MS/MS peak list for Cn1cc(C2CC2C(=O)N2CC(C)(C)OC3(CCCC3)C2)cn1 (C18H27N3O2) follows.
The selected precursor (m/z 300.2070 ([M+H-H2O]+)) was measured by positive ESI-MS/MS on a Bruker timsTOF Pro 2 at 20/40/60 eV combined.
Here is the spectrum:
• [300.2074, 1.00] [C18H26N3O+]
• [220.1470, 0.04] [C12H18N3O+]
• [152.1442, 0.37] [C10H18N+]
• [149.0714, 0.82] [C8H9N2O+]
• [134.0479, 0.05] [C7H6N2O+]
• [131.0609, 0.03] [C8H7N2+]
• [122.0600, 0.03] [C7H8NO+]
• [121.0761, 0.32] [C7H9N2+]
• [108.0437, 0.07] [C6H6NO+]
• [105.0446, 0.06] [C6H5N2+]
• [104.0495, 0.04] [C7H6N+]
• [95.0608, 0.04] [C5H7N2+]
• [94.0650, 0.12] [C6H8N+]
• [92.0486, 0.03] [C6H6N+]
• [81.0693, 0.04] [C6H9+]
• [81.0328, 0.03] [C5H5O+]
• [80.0492, 0.14] [C5H6N+]
• [79.0538, 0.04] [C6H7+]
• [77.0381, 0.09] [C6H5+]
• [72.0805, 0.04] [C4H10N+]
